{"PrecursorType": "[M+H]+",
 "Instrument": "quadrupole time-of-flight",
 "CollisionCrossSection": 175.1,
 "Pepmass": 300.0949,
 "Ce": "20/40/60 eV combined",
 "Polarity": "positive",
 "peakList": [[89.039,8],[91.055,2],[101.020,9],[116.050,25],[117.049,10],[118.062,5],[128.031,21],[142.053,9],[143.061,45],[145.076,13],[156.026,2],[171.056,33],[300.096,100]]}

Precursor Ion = C16H12F2N3O+
Fragments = 171.056 C10H7N2O+; 145.076 C9H9N2+; 143.061 C9H7N2+; 142.053 C9H6N2+; 128.031 C6H4F2N+
Formula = C16H11F2N3O
Rdbe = 12
Smiles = O=C(Nc1ccc(F)cc1F)c1cccc(-n2cccn2)c1
